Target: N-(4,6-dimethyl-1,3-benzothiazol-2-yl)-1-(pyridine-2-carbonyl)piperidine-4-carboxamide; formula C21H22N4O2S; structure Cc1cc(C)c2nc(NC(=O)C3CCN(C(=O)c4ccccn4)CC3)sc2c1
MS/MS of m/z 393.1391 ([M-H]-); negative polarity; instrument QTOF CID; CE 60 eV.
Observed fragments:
Tall, > 30 %	150.0378 [C8H8NS-], 177.0488 [C9H9N2S-]
Medium, 5–30 %	162.0259 [C8H6N2S-], 176.0405 [C9H8N2S-]
Short, ≤ 5 %	178.0334
Ion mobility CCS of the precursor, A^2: 207.0
